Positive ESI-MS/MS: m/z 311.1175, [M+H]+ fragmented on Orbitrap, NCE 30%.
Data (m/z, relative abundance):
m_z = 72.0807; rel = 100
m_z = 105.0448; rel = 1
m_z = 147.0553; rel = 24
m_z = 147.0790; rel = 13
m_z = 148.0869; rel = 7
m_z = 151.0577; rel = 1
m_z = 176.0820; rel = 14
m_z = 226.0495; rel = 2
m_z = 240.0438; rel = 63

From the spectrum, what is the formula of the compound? C13H18N4O3S. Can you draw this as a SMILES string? O=S(=O)(NCCn1cc(-c2ccoc2)cn1)N1CCCC1.
